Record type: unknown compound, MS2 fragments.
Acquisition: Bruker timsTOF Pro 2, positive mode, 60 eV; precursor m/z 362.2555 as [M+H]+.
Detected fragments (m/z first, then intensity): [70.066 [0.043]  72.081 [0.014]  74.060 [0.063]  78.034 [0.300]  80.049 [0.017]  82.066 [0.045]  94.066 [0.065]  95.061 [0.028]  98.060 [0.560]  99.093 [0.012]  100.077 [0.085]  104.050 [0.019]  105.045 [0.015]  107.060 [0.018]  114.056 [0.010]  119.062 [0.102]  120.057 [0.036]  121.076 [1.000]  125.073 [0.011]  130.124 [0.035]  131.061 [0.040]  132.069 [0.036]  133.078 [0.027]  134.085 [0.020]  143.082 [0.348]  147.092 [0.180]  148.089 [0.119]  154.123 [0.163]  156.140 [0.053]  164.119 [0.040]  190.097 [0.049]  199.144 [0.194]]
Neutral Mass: 361.2478
Precursor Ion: C19H32N5O2+
Fragments: 199.144 C10H19N2O2+; 154.123 C9H16NO+; 148.089 C8H10N3+; 147.092 C9H11N2+; 143.082 C6H11N2O2+; 121.076 C7H9N2+; 98.060 C5H8NO+; 78.034 C5H4N+
Formula: C19H31N5O2
Smiles: CC(C)CN1CCOC(CNC(=O)N2CCN(c3ccccn3)CC2)C1
